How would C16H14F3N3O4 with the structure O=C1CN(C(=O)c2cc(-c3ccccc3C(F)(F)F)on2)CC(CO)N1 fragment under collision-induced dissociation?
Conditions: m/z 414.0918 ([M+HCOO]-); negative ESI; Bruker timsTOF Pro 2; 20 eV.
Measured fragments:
LARGE (30-100%): 324.097 [C15H13F3N3O2-], 341.076 [C15H12F3N2O4-], 368.088 [C16H13F3N3O4-]. MEDIUM (5-30%): 212.033 [C10H5F3NO-], 242.043, 297.085, 325.080 [C15H12F3N2O3-]. SMALL (0-5%): 199.037, 254.094, 269.055 [C12H8F3N2O2-], 325.085.
CCS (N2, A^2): 186.5
